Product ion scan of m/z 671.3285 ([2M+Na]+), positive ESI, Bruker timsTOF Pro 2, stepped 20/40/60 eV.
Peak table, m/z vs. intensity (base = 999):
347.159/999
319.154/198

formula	C17H20N6O
smiles	N#CCCCn1nnc(C2(NC(=O)c3ccccc3)CCCC2)n1
